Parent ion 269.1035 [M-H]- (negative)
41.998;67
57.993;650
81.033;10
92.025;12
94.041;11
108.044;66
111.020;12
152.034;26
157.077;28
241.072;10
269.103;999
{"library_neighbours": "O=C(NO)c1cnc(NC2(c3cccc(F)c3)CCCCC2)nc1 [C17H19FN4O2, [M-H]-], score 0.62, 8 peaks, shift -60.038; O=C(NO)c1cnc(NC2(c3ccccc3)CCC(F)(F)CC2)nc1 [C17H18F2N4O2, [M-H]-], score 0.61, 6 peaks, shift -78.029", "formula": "C14H14N4O2", "fragments": "108.044 C4H4N4-, 57.993 CNO2-, 41.998 CNO-", "rdbe": "10", "groups": "amide; benzene ring; pyrimidine", "smiles": "c1nc(NC2(c3ccccc3)CC2)ncc1C(=O)NO", "instrument": "Orbitrap ID-X", "collision_energy": "NCE 20/30/60 merged"}
